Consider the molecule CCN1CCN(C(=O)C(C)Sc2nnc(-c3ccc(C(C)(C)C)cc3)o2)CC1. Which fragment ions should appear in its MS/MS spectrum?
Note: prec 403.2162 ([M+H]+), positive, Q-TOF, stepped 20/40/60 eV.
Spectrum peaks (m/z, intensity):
mz: [72.0808,84.0807,102.0012,112.0998,113.1077,115.1233,127.0993,141.1391,144.0813,161.0966,169.1339,201.0698,229.1336,244.1116,289.1008,403.2173]
rel_int: [5,15,4,11,29,18,6,7,4,41,5,4,19,11,8,100]
annotation: ["C4H10N+","C5H10N+","C3H4NOS+","C6H12N2+","C6H13N2+","C6H15N2+",null,"C8H17N2+",null,null,"C9H17N2O+",null,null,null,"C15H17N2O2S+","C21H31N4O2S+"]
